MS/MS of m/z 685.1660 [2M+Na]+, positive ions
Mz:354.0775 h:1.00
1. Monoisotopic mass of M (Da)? 331.0881
2. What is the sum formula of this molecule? C15H11F2N5O2
3. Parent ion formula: C30H22F4N10NaO4+
4. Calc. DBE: 12
5. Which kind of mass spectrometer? Bruker timsTOF Pro 2
6. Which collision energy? 20 eV
7. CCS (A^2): 266.5
